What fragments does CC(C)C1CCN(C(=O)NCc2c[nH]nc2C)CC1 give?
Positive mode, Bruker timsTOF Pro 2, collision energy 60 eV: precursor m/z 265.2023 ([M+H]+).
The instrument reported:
83.0607,0.20 = C4H7N2+|95.0609,1.00 = C5H7N2+|98.0967,0.02 = C6H12N+|112.0759,0.03 = C6H10NO+|112.1123,0.06 = C7H14N+|128.1438,0.02 = C8H18N+|138.0663,0.13 = C6H8N3O+
CCS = 174.9
